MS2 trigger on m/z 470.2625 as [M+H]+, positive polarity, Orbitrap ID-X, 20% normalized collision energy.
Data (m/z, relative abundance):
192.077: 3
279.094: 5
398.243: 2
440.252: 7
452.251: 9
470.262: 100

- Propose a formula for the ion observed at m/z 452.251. C22H30N9O2+
- Which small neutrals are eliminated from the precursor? H2O (water) to 452.251; CH2O (formaldehyde) to 440.252
- Composition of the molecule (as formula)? C22H31N9O3
- What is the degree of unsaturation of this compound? 12
- Predicted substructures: amide; alcohol; piperidine
- Please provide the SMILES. n1c(C2CCN(C(=O)CCO)CC2)nc(-c2cnc(N)c(-c3nnc(C(C)(C)C)o3)n2)n1CC
